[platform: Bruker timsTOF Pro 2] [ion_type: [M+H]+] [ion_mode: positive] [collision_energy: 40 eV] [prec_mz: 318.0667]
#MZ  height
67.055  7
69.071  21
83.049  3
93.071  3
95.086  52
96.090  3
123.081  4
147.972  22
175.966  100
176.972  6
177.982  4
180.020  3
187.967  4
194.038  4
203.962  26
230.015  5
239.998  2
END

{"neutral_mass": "317.0585", "precursor_ion": "C14H18Cl2NO3+", "fragments": "203.962 C7H4Cl2NO2+; 175.966 C6H4Cl2NO+; 95.086 C7H11+", "formula": "C14H17Cl2NO3", "rdbe": "6", "groups": "amide, phenol, benzene ring, aryl chloride", "smiles": "CC1CC(C(=O)Nc2cc(Cl)cc(Cl)c2O)CC(C)O1"}
